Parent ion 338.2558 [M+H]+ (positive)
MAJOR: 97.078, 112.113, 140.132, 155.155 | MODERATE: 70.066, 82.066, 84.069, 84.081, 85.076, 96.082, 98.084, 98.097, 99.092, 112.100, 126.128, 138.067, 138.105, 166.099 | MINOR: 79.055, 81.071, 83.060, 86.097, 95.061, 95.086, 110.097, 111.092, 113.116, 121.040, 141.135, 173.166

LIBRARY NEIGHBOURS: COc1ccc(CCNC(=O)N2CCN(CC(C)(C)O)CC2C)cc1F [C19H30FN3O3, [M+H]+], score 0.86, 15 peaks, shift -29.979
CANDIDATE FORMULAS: C14H32FN5O3 (-1.2 ppm), C17H31N5O2 (+2.2 ppm), C15H36N3O3P (-2.7 ppm), C16H36ClN3O2 (-3.2 ppm), C22H31N3 (-9.7 ppm); 10 CHNOPSFCl formulas within 10 ppm
FORMULA: C17H31N5O2
PRECURSOR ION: C17H32N5O2+
FRAGMENTS: 155.155 C9H19N2+; 140.132 C8H16N2+; 138.067 C6H8N3O+; 112.113 C7H14N+; 97.078 C5H9N2+
SMILES: CCn1nc(C)c(NC(=O)N2CCN(CC(C)(C)O)CC2C)c1C
INSTRUMENT: Bruker timsTOF Pro 2
COLLISION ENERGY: 60 eV
CCS: 184.8
